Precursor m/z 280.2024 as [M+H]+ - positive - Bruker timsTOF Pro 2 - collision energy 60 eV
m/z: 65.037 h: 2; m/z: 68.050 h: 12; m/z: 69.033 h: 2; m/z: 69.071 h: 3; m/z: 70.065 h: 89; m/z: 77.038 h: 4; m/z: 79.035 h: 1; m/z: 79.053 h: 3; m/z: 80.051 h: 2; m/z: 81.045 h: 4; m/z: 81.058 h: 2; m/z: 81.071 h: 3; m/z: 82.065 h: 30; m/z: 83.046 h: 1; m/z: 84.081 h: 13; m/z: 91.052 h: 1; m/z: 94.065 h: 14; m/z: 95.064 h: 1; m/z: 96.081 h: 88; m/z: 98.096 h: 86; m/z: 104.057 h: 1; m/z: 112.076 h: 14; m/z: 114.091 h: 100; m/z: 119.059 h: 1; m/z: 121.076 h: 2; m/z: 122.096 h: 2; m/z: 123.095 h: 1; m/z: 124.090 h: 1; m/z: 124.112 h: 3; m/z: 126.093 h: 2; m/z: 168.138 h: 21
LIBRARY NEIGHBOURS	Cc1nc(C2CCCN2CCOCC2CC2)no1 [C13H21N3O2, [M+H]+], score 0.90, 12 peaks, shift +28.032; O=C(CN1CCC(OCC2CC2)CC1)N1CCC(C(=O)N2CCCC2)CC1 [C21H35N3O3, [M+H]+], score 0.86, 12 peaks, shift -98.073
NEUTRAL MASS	279.1947
FORMULA	C15H25N3O2
PRECURSOR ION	C15H26N3O2+
FRAGMENTS	168.138 C10H18NO+, 114.091 C6H12NO+, 112.076 C6H10NO+, 98.096 C6H12N+, 96.081 C6H10N+, 94.065 C6H8N+, 82.065 C5H8N+, 70.065 C4H8N+
DIAGNOSTIC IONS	70.065 = pyrrolinium (proline/pyrrolidine immonium)
NAME	3-{1-[2-(cyclopropylmethoxy)ethyl]pyrrolidin-2-yl}-5-(propan-2-yl)-1,2,4-oxadiazole
SMILES	CC(C)c1nc(C2CCCN2CCOCC2CC2)no1
